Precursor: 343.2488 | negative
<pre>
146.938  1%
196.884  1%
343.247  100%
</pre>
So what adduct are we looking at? [M-H]-. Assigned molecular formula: C19H36O5. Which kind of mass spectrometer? Orbitrap ID-X. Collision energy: NCE 20.
